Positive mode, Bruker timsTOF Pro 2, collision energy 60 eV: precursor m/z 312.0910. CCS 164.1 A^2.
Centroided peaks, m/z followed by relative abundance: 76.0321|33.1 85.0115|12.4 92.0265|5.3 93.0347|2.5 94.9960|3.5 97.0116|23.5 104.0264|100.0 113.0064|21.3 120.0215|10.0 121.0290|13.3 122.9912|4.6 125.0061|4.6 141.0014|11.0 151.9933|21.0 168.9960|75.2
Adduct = [M+H]+
Formula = C14H17NO5S
Smiles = O=C(c1ccccc1S(=O)(=O)CC)N1CCC(C(=O)O)C1
Name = 1-[2-(ethanesulfonyl)benzoyl]pyrrolidine-3-carboxylic acid
